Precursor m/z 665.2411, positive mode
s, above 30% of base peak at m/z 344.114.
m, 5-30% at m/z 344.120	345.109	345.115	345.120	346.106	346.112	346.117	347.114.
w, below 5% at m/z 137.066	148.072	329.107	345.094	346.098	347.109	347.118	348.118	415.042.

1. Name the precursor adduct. [2M+Na]+
2. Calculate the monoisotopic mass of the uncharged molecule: 321.1244
3. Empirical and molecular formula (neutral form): C16H20ClN3O2
4. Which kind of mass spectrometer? Bruker timsTOF Pro 2
5. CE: 60 eV
6. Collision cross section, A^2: 243.1
